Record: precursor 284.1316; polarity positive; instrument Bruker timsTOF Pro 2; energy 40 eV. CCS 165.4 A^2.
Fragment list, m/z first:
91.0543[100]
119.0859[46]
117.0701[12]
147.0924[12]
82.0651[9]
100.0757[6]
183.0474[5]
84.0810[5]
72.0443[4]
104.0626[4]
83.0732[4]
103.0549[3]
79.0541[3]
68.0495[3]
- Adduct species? [M+H]+
- So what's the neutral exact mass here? 283.1242
- What's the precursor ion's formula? C14H22NO3S+
- Any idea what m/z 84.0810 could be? C5H10N+
- Which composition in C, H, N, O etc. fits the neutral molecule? C14H21NO3S
- Unsaturation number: 5
- In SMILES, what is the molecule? c1(CCC)ccc(S(=O)(=O)N2CCC(O)CC2)cc1
